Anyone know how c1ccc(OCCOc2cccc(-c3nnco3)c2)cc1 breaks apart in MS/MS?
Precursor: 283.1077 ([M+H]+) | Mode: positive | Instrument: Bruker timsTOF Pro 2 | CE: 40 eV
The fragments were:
(77.040 64) (91.055 74) (93.035 19) (93.071 23) (103.055 22) (106.066 8) (116.051 10) (118.030 11) (119.051 65) (121.030 41) (121.066 16) (134.048 32) (141.071 20) (147.045 100) (161.072 11) (162.043 21) (163.051 13) (169.066 8) (170.073 21) (241.087 36)
